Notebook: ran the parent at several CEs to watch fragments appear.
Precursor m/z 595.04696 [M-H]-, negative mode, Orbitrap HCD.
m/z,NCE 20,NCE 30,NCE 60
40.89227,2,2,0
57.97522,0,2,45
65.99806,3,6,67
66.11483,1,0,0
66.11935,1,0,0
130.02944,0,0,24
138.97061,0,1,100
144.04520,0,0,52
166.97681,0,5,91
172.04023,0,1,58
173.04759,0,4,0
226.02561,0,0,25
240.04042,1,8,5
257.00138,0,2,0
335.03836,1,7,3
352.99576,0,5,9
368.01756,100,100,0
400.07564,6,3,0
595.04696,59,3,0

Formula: C23H13F9N4O3S
Class: Cinnamic acids and derivatives / Cinnamic acid amides
Smiles: C(=O)(Nc1nnc(C(F)(F)F)s1)C(C#N)=Cc1ccc(OCc2ccc(C(F)(F)F)cc2C(F)(F)F)c(OC)c1
